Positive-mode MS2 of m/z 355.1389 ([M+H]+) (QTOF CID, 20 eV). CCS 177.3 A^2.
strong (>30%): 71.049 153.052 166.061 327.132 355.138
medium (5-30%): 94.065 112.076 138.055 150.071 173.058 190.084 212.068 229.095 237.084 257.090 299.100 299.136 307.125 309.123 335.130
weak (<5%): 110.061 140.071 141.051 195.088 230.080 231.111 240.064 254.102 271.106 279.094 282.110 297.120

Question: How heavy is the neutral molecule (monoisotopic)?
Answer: 354.1304
Question: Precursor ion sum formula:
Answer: C16H18F3N4O2+
Question: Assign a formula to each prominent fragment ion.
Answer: 190.084 C9H11F3N+; 173.058 C9H8F3+; 166.061 C7H8N3O2+; 153.052 C9H7F2+; 71.049 C4H7O+
Question: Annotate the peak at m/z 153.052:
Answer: C9H7F2+
Question: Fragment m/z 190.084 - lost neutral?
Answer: C7H7N3O2
Question: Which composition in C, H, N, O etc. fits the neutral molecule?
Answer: C16H17F3N4O2
Question: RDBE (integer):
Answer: 9
Question: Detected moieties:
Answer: amide, benzene ring, trifluoromethyl
Question: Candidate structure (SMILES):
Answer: O=C(NCCc1ccc(C(F)(F)F)cc1)c1cn(C2CCOC2)nn1
